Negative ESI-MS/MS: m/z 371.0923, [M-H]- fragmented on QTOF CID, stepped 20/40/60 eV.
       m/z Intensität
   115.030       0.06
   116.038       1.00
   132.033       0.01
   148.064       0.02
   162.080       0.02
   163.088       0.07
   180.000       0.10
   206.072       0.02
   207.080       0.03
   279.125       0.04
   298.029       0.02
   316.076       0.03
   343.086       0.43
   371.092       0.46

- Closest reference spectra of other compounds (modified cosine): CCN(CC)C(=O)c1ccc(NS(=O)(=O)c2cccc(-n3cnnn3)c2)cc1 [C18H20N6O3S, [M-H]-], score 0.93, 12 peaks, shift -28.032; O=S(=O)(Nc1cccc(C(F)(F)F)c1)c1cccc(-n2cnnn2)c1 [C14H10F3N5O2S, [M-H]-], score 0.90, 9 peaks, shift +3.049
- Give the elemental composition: C16H16N6O3S
- Assign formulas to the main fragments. 163.088 C9H11N2O-
- SMILES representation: O=S(=O)(Nc1ccc(C(=O)N(C)C)cc1)c1cccc(-n2cnnn2)c1
